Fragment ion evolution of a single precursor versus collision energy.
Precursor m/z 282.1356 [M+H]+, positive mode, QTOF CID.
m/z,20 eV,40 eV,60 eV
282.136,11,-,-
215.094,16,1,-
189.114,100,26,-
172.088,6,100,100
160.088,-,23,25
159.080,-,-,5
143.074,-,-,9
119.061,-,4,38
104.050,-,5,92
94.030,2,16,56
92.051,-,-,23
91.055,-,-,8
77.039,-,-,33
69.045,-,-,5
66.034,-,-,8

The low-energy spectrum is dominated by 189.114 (C10H13N4+), the high-energy spectrum by 172.088 (C10H10N3+).
Fragments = 215.094 C11H11N4O+; 189.114 C10H13N4+; 172.088 C10H10N3+; 160.088 C9H10N3+; 119.061 C7H7N2+; 94.030 C5H4NO+; 77.039 C6H5+
Formula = C15H15N5O
Name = N-[2-(3-phenyl-1H-1,2,4-triazol-5-yl)ethyl]-1H-pyrrole-2-carboxamide
Smiles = O=C(NCCc1nc(-c2ccccc2)n[nH]1)c1ccc[nH]1
